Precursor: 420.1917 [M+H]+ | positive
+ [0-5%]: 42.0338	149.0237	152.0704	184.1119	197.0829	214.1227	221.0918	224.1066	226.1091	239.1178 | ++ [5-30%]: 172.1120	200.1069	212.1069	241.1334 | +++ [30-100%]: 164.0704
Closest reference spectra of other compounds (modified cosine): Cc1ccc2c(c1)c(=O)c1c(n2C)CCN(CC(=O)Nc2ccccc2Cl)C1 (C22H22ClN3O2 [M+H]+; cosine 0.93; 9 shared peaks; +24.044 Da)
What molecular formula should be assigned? C24H25N3O4
Canonical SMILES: Cc1cc(C)c2[nH]c3c(c(=O)c2c1)CN(CC(=O)Nc1ccc2c(c1)OCCO2)CC3
Instrument: Orbitrap ID-X
Collision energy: NCE 60%
